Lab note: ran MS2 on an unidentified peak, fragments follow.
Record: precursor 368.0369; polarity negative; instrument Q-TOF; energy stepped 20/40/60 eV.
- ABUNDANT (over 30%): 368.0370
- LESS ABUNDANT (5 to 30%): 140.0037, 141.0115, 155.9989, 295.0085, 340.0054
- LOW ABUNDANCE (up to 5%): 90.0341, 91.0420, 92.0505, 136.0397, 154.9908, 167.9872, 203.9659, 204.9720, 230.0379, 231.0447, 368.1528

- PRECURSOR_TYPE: [M-H]-
- What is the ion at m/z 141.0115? C7H6ClO-
- So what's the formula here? C16H16ClNO5S
- What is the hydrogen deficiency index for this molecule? 9
- Functional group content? carboxylic acid, aniline nitrogen, sulfonamide, benzene ring, aryl chloride
- Output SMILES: O=S(=O)(Nc1cccc(C(=O)O)c1)c1cc(Cl)c(C)cc1OCC
- Assigned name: 3-(5-chloro-2-ethoxy-4-methylbenzenesulfonamido)benzoic acid
